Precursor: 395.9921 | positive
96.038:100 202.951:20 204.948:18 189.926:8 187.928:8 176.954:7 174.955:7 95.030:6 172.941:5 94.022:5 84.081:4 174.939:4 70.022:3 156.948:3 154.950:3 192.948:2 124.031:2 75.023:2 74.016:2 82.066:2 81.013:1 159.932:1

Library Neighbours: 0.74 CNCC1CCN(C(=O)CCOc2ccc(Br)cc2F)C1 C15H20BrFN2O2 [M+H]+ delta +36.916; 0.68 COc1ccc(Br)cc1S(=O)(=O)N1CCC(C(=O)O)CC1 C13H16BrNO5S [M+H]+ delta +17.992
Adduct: [M+H]+
Neutral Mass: 394.9838
Formula: C13H15BrFNO5S
Precursor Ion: C13H16BrFNO5S+
Fragments: 202.951 C7H5BrFO+, 187.928 C6H2BrFO+, 174.955 C6H5BrF+, 172.941 C6H3BrF+, 96.038 C6H5F+, 95.030 C6H4F+, 94.022 C6H3F+, 84.081 C5H10N+
Smiles: COc1ccc(Br)c(S(=O)(=O)N2C(C)CCC2C(=O)O)c1F
Name: (2S,5S)-1-(6-bromo-2-fluoro-3-methoxybenzenesulfonyl)-5-methylpyrrolidine-2-carboxylic acid
Instrument: Bruker timsTOF Pro 2
Collision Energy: 60 eV
Ccs: 167.3
